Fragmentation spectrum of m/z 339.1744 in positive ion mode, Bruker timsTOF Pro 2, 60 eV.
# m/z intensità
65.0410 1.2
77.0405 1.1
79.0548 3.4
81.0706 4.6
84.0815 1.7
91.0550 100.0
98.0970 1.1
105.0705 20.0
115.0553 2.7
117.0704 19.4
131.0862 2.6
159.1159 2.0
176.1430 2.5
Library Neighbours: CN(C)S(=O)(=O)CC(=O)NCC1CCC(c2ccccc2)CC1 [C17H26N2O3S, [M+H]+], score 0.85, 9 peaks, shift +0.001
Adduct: [M+H]+
Formula: C17H26N2O3S
Smiles: CC1(c2ccccc2)CCCN(C(=O)C(N)CCS(C)(=O)=O)C1
Name: 2-amino-4-methanesulfonyl-1-(3-methyl-3-phenylpiperidin-1-yl)butan-1-one
